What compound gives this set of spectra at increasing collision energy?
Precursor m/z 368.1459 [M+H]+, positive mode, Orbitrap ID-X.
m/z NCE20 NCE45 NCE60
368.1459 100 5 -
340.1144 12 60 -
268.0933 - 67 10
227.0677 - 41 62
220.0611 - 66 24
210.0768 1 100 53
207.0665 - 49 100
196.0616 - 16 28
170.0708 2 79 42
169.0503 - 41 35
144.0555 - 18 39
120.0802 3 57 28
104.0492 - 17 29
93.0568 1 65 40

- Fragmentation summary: 340.1144 C15H14N7O3+; 268.0933 C12H10N7O+; 120.0802 C8H10N+; 104.0492 C7H6N+; 93.0568 C6H7N+
- Predicted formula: C17H17N7O3
- Tentative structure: CCOC(=O)Cc1nnc2c(N(CC)c3ccccc3)nc3nonc3n12
